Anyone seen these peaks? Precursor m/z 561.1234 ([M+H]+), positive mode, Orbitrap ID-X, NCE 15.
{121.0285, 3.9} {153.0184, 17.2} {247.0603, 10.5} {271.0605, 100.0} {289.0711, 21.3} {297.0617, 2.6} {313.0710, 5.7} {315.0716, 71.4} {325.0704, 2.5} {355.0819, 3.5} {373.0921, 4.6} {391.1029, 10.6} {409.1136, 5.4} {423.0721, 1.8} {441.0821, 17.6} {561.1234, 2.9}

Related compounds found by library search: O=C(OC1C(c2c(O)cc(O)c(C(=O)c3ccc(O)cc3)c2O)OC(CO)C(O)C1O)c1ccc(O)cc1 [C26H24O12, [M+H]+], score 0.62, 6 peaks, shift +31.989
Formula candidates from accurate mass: C16H28Cl2FN10O3PS (-0.7 ppm), C26H24O14 (-0.9 ppm), C18H24F4N6O6S2 (+4.7 ppm), C16H22ClF4N10O4P (-4.7 ppm); 405 CHNOPSFCl formulas within 5 ppm
Proposed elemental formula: C26H24O14
Peak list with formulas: 441.0821 C22H17O10+; 391.1029 C19H19O9+; 315.0716 C13H15O9+; 313.0710 C17H13O6+; 289.0711 C15H13O6+; 271.0605 C15H11O5+; 247.0603 C13H11O5+; 153.0184 C7H5O4+
Can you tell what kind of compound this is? Organooxygen compounds / Carbohydrates and carbohydrate conjugates
SMILES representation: O=C(OC1C(c2c(O)cc(O)c(C(=O)c3ccc(O)cc3)c2O)OC(CO)C(O)C1O)c1cc(O)c(O)c(O)c1
